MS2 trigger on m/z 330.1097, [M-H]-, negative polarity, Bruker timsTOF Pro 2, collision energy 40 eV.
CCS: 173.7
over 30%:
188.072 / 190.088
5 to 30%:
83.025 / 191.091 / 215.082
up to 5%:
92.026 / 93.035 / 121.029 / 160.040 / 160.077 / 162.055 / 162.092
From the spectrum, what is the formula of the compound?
C16H17N3O5
Best-matching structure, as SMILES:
c1c(OCc2noc(C)n2)cccc1C(=O)N1CCCC1C(=O)O
